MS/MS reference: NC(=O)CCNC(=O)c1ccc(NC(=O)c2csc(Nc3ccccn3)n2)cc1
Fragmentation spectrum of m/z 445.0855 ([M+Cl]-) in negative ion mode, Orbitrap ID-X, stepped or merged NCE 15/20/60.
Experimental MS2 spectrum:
+++ (> 30 %): m/z 409.1091 [C19H17N6O3S-]
++ (5–30 %): m/z 41.9981 [CNO-], 118.0405, 142.0405, 161.0351, 176.0284 [C8H6N3S-]
